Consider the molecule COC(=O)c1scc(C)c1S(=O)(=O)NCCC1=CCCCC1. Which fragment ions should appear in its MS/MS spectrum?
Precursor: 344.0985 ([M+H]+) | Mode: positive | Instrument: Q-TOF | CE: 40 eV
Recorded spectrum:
- s (above 30% of base peak): 218.9787
- m (5-30%): 109.1017 / 139.9931 / 203.9795 / 215.9785 / 155.0171
- w (below 5%): 185.9683 / 67.0551 / 81.0705
CCS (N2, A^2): 243.8
